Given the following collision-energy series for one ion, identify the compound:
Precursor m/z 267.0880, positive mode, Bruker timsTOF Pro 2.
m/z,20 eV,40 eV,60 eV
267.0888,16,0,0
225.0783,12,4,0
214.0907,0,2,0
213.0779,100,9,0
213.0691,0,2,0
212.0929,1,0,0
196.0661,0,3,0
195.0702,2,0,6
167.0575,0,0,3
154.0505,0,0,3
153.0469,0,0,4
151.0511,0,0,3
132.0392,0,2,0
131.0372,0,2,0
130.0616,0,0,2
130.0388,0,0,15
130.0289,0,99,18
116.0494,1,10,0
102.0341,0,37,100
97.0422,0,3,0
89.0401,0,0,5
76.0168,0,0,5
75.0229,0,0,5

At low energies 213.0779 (C11H9N4O+) dominates the spectrum; 102.0341 (C7H4N+) does so at high energies.
1. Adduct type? [M+H-NH3]+
2. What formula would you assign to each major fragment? 225.0783 C12H9N4O+, 213.0779 C11H9N4O+, 130.0388 C7H4N3+, 130.0289 C8H4NO+, 102.0341 C7H4N+
3. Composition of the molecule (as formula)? C14H13N5O2
4. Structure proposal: N#Cc1ccc(C(=O)Nc2ccn(CCC(N)=O)n2)cc1
5. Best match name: N-[1-(2-carbamoylethyl)-1H-pyrazol-3-yl]-4-cyanobenzamide
